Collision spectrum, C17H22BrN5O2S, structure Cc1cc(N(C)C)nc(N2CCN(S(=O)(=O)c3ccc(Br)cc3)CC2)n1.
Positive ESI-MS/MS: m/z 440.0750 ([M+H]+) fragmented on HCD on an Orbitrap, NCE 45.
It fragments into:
123.079	8
137.095	4
152.106	13
153.113	100
165.113	71
166.121	7
177.114	8
178.121	4
179.129	14
191.129	8
220.156	7
440.075	33
